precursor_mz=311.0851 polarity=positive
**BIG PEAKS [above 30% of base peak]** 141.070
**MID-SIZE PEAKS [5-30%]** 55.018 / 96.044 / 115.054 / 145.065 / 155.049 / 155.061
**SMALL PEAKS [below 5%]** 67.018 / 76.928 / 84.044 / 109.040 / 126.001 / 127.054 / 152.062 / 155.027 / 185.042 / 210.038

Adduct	[M+H]+
Formula	C17H14N2O2S
Precursor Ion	C17H15N2O2S+
Fragments	155.049 C11H7O+; 152.062 C12H8+; 141.070 C11H9+
Class	Benzenoids / Naphthalenes
Smiles	Cc1cc(=O)nc(SCC(=O)c2cccc3ccccc23)[nH]1
Instrument	Orbitrap ID-X
Collision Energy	60% (normalized)
